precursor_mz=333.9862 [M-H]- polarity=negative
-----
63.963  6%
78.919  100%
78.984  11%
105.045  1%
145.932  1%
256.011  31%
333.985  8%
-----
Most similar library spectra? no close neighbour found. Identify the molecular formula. C10H14BrN3O3S. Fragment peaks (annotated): 256.011 C9H11BrN3O-, 78.984 CH3O2S-, 78.919 Br-, 63.963 O2S-. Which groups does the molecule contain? amide, sulfonamide, pyridine, aryl bromide. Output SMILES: N(C)(CC(=O)Nc1nccc(C)c1Br)S(C)(=O)=O. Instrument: Bruker timsTOF Pro 2. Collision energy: 20/40/60 eV combined. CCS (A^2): 164.2.
